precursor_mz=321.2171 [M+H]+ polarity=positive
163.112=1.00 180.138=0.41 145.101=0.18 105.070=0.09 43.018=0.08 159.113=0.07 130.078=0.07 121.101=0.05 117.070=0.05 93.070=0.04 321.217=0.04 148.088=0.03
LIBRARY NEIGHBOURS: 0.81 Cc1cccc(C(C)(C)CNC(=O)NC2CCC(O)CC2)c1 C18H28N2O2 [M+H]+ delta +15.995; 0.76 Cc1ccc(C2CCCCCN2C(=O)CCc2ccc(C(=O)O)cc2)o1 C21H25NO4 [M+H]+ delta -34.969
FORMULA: C18H28N2O3
FRAGMENTS: 180.138 C11H18NO+, 163.112 C11H15O+, 145.101 C11H13+
SMILES: Cc1cc2c(o1)CC(C)(C)CC2NC(=O)NC1CCC(O)CC1
INSTRUMENT: Orbitrap ID-X
COLLISION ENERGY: NCE 15/20/30/60 merged
